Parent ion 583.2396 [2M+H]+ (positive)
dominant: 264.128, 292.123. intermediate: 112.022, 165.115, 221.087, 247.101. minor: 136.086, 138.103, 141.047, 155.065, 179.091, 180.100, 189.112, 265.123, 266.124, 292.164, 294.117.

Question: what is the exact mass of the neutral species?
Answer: 291.1154
Question: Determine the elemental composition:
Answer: C13H17N5OS
Question: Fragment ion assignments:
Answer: 292.123 C13H18N5OS+; 264.128 C12H18N5S+; 247.101 C12H15N4S+; 165.115 C8H13N4+; 112.022 C5H6NS+
Question: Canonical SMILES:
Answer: Cc1nc(CN2CCN(c3cnn(C)c3)C(=O)C2)cs1
Question: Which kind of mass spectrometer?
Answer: Bruker timsTOF Pro 2
Question: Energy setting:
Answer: 40 eV
Question: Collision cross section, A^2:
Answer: 230.7
